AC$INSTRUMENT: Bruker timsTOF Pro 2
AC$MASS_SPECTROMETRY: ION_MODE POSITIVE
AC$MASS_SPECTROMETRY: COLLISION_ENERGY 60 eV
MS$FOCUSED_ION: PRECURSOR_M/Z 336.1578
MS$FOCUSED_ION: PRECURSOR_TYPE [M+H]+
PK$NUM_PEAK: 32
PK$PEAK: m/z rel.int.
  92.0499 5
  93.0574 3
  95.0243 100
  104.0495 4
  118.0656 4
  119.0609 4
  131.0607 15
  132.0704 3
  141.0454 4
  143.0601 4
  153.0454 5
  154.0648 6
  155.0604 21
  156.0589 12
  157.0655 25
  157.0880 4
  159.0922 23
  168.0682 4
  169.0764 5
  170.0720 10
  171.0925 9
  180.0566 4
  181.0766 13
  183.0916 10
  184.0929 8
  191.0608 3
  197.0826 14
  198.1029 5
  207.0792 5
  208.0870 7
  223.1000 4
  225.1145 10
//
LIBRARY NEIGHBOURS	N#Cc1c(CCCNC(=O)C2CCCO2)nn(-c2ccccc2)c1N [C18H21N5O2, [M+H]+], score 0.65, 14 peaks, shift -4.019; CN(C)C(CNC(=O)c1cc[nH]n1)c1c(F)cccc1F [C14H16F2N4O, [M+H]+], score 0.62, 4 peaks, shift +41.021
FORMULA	C17H17N7O
FRAGMENTS	225.1145 C13H13N4+; 197.0826 C11H9N4+; 181.0766 C12H9N2+; 155.0604 C10H7N2+; 95.0243 C4H3N2O+
SMILES	Nc1c(C#N)c(CCCNC(=O)c2cc[nH]n2)nn1-c1ccccc1
